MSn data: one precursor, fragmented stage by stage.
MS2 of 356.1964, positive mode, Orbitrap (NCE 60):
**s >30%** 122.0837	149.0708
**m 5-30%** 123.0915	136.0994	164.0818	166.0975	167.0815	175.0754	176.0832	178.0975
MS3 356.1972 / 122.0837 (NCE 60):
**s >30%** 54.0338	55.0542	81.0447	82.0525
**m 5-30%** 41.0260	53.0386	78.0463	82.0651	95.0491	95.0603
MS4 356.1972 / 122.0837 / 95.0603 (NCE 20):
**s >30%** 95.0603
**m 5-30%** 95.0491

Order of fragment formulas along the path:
C20H26N3O3+, minus C13H16NO3 gives C7H10N2+, minus C2H3 gives C5H7N2+
Which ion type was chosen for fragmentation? [M+H]+
Formula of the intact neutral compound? C20H25N3O3
Deduced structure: COc1ccc(C2CCCN2C(=O)c2cnc3n2CCCC3)c(OC)c1
